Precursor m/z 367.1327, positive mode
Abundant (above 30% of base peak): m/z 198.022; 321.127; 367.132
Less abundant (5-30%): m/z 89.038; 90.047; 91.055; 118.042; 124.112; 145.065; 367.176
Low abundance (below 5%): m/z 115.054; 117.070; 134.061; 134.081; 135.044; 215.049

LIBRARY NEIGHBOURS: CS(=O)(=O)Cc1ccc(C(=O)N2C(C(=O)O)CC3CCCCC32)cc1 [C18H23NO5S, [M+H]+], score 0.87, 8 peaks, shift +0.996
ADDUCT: [M+H]+
NEUTRAL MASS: 366.1249
FORMULA: C17H22N2O5S
FRAGMENTS: 321.127 C16H21N2O3S+, 198.022 C8H8NO3S+, 118.042 C8H6O+, 90.047 C7H6+, 89.038 C7H5+
NEUTRAL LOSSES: CH2O2 (formic acid (or H2O + CO)) to 321.127
GROUPS: carboxylic acid; amide; sulfonamide; benzene ring; pyrrolidine
SMILES: NS(=O)(=O)Cc1cccc(C(=O)N2C(C(=O)O)CC3CCCCC32)c1
INSTRUMENT: Bruker timsTOF Pro 2
COLLISION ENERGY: 20/40/60 eV combined
CCS: 201.5
